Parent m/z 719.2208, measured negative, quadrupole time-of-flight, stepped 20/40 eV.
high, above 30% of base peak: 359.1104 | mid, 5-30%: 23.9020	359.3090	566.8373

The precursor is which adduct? [2M-H]-. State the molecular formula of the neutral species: C18H20N2O4S.
